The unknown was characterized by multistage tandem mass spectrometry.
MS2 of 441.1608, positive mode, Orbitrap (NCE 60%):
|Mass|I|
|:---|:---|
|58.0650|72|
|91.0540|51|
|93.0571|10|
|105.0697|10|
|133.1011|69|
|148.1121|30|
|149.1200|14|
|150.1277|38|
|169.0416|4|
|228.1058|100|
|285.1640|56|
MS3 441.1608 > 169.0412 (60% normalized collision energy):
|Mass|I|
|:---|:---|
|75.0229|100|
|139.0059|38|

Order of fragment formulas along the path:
C21H30ClN2O4S+ -(C12H20N2O3S)-> C9H10ClO+
Ion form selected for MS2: [M+H]+
What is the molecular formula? C21H29ClN2O4S
What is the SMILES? CC(C)(Oc1ccc(Cl)cc1)C(=O)NC1C2CC3CC1CC(NS(C)(=O)=O)(C3)C2
